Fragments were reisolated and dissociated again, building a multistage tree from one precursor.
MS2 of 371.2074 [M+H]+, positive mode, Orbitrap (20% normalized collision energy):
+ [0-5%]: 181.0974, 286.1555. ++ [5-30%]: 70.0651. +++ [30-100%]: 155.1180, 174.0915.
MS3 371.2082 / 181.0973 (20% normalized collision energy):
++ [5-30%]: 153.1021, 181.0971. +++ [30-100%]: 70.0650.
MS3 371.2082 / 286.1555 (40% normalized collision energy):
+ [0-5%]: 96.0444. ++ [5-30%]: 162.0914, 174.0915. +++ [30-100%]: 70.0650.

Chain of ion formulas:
C20H27N4O3+, minus C11H14N2O gives C9H13N2O2+
C20H27N4O3+, minus C4H7NO gives C16H20N3O2+
FORMULA	C20H26N4O3
SMILES	O=C1CCCN1c1ccc(CNC(=O)N2CCCC2C(=O)NC2CC2)cc1
